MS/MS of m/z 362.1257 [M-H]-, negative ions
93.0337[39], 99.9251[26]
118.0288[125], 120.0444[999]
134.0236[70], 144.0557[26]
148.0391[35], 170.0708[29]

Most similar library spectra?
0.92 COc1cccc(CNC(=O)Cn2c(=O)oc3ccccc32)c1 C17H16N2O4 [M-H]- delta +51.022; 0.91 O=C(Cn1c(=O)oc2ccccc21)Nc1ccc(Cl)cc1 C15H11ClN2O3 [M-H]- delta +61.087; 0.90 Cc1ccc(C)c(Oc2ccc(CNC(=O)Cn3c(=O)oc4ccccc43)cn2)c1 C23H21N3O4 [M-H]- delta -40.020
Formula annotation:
C19H17N5O3
Report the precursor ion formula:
C19H16N5O3-
What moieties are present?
amide, benzene ring, pyridine, pyrazole
Structure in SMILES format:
Cn1nc(-c2cccnc2)cc1CNC(=O)Cn1c(=O)oc2ccccc21
Instrument:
Orbitrap ID-X
Energy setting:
NCE 60%
